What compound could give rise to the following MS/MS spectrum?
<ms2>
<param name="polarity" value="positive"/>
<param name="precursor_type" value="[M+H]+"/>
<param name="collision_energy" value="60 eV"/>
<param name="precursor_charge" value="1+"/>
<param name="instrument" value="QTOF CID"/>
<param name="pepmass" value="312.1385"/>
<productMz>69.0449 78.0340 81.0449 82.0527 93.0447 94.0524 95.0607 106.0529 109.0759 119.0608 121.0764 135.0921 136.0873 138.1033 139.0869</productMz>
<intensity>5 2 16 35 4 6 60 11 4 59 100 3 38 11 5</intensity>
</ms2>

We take [M+H]+, so the intact neutral weighs 312.1385 - 1.0073 = 311.1312 Da.
Mass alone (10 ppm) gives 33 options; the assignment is C14H21N3O3S, error +2.8 ppm, RDBE 6.
Explaining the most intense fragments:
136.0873 C7H10N3+, loss of C7H12O3S
121.0764 C7H9N2+, loss of C7H13NO3S
119.0608 C7H7N2+, loss of C7H15NO3S
106.0529 C6H6N2+, loss of C8H16NO3S
95.0607 C5H7N2+, loss of C9H15NO3S
82.0527 C4H6N2+, loss of C10H16NO3S
81.0449 C4H5N2+, loss of C10H17NO3S
Bond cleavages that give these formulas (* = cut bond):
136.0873 *NC1CCc2nccn2C1
121.0764 *C1CCc2nccn2C1
119.0608 *C1CCc2nccn2C1
106.0529 *CCc1nccn1C*
Best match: 2-(cyclopentanesulfonyl)-N-{5H,6H,7H,8H-imidazo[1,2-a]pyridin-6-yl}acetamide (C14H21N3O3S), SMILES c1cn2c(n1)CCC(NC(=O)CS(=O)(=O)C1CCCC1)C2
Heads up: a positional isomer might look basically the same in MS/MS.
